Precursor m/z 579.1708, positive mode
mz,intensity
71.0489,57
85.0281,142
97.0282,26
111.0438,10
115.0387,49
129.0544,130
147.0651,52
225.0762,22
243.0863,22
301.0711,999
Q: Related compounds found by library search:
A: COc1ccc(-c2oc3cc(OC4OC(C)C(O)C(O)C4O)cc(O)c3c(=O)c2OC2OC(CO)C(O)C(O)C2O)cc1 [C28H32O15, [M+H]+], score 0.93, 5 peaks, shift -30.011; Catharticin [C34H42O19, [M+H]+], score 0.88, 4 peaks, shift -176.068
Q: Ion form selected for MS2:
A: [M+H]+
Q: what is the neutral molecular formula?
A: C27H30O14
Q: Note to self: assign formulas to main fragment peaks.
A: 301.0711 C16H13O6+; 147.0651 C6H11O4+; 129.0544 C6H9O3+; 85.0281 C4H5O2+; 71.0489 C4H7O+
Q: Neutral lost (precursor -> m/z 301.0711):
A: C11H18O8
Q: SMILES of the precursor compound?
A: COc1cc(O)c2c(=O)c(OC3OC(CO)C(O)C3OC3OC(C)C(O)C(O)C3O)c(-c3ccc(O)cc3)oc2c1
Q: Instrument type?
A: Orbitrap ID-X
Q: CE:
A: 20% (normalized)
